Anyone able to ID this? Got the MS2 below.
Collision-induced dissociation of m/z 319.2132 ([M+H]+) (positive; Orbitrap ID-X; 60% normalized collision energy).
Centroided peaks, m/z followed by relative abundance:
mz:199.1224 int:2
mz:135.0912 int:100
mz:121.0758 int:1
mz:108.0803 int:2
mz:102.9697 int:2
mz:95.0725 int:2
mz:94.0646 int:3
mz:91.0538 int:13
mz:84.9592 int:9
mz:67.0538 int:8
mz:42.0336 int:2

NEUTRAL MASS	318.2056
FORMULA	C17H26N4O2
GROUPS	amide; tertiary amine; morpholine; pyrrolidine; pyrazole
SMILES	Cn1nc2c(c1CN1CCOC(C(=O)N3CCCC3)C1)CCC2
